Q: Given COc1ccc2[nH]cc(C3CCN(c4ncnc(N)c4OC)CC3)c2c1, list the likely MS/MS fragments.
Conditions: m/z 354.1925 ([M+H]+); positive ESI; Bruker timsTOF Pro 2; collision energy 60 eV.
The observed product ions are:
m/z 96.0560 intensiteit 140 (C4H6N3+)
m/z 111.0431 intensiteit 999
m/z 124.0512 intensiteit 237 (C5H6N3O+)
m/z 125.0587 intensiteit 408
m/z 126.0556 intensiteit 209
m/z 136.0511 intensiteit 202 (C6H6N3O+)
m/z 137.0465 intensiteit 297 (C5H5N4O+)
m/z 138.0539 intensiteit 155
m/z 139.0644 intensiteit 156
m/z 144.0808 intensiteit 187 (C10H10N+)
m/z 147.0677 intensiteit 135 (C7H7N4+)
m/z 151.0617 intensiteit 754 (C6H7N4O+)
m/z 153.0776 intensiteit 289 (C6H9N4O+)
m/z 154.0668 intensiteit 163 (C11H8N+)
m/z 160.0759 intensiteit 327 (C10H10NO+)
m/z 172.0762 intensiteit 323 (C11H10NO+)
m/z 186.0919 intensiteit 273 (C12H12NO+)
m/z 187.0968 intensiteit 160 (C10H11N4+)
m/z 198.0906 intensiteit 135 (C13H12NO+)
m/z 255.0886 intensiteit 135
CCS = 190.0
